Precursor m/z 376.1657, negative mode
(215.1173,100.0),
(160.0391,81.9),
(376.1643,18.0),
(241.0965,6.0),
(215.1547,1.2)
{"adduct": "[M-H]-", "neutral_mass": "377.1739", "candidate_formulas": "C22H23N3O3 (-2.6 ppm), C15H28FN5OS2 (+2.8 ppm), C13H30F2N3O3PS (+4.3 ppm), C15H23N9OS (-4.4 ppm); 34 CHNOPSFCl formulas within 5 ppm", "formula": "C22H23N3O3", "fragments": "241.0965 C14H13N2O2-, 215.1173 C13H15N2O-, 160.0391 C9H6NO2-", "groups": "amide, ketone, benzene ring", "smiles": "CC(C)Cn1nc(CC(=O)NCC(=O)c2ccccc2)c2ccccc2c1=O", "name": "EiM08-38448", "instrument": "Orbitrap ID-X", "collision_energy": "NCE 15%"}
